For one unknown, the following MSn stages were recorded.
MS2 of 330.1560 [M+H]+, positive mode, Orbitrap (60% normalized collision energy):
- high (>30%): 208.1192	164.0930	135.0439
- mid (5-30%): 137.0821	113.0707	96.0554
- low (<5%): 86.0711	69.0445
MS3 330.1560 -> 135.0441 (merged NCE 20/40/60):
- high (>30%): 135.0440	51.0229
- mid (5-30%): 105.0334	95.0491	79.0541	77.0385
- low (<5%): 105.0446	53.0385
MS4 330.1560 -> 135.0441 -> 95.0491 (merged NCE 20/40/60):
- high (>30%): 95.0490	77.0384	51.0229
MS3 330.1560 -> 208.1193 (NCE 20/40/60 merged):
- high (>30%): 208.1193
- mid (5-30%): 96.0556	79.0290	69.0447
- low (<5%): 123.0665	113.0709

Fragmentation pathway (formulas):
C16H20N5O3+ -(C8H13N5O)-> C8H7O2+ -(C2O)-> C6H7O+
C16H20N5O3+ -(C7H6O2)-> C9H14N5O+
1. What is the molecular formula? C16H19N5O3
2. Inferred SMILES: Nc1nc(N2CCOCC2)nc(N)c1Cc1ccc2c(c1)OCO2
3. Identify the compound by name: 6-amino-5-(1,3-benzodioxol-5-ylmethyl)-2-(4-morpholinyl)-4-pyrimidinylamine
